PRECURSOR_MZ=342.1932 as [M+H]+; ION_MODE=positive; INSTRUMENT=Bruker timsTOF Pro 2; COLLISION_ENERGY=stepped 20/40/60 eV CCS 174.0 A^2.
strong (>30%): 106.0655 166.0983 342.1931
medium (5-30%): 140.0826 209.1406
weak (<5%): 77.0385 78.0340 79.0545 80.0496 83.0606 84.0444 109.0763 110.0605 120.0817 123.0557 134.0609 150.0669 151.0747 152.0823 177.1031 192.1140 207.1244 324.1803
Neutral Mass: 341.1852
Precursor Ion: C18H24N5O2+
Fragments: 209.1406 C10H17N4O+; 166.0983 C8H12N3O+; 140.0826 C6H10N3O+; 123.0557 C6H7N2O+; 106.0655 C7H8N+
Formula: C18H23N5O2
Smiles: COc1cc(C)nc(N2CCN(C(=O)CCc3ccncc3)CC2)n1
